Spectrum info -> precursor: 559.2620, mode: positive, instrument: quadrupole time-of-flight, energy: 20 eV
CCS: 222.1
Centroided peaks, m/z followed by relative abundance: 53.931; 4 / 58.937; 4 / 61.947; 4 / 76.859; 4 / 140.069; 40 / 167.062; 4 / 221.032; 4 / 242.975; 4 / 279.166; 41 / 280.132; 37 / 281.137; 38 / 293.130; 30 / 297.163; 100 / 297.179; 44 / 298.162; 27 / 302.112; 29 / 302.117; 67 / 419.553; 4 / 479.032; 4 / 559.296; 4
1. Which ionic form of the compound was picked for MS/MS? [2M+H]+
2. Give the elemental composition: C15H18FNO3
3. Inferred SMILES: CC(CN(C(=O)Cc1ccccc1F)C1CC1)C(=O)O
4. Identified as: 3-[N-cyclopropyl-2-(2-fluorophenyl)acetamido]-2-methylpropanoic acid
